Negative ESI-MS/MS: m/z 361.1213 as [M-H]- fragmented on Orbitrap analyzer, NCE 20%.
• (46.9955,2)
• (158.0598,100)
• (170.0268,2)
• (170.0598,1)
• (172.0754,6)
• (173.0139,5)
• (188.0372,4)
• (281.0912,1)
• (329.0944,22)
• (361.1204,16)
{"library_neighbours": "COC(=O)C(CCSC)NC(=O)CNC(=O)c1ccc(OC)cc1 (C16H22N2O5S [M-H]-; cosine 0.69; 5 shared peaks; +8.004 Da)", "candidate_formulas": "C20H23ClO4 (+0.2 ppm), C14H18N8O2S (+3.4 ppm), C16H24F2N2OS2 (-3.4 ppm), C18H22N2O4S (-4.0 ppm), C12H21F3N2O7 (-4.2 ppm); 50 CHNOPSFCl formulas within 5 ppm", "formula": "C18H22N2O4S", "fragments": "329.0944 C17H17N2O3S-, 188.0372 C7H10NO3S-, 173.0139 C6H7NO3S-, 172.0754 C11H10NO-, 158.0598 C10H8NO-", "rdbe": "9", "class": "Organic acids and derivatives > Carboxylic acids and derivatives > Amino acids, peptides, and analogues", "groups": "ester, amide, ketone, methoxy, thioether, benzene ring, indole", "smiles": "c1c(C(C)=O)c2ccccc2n1CC(=O)NC(CCSC)C(=O)OC"}
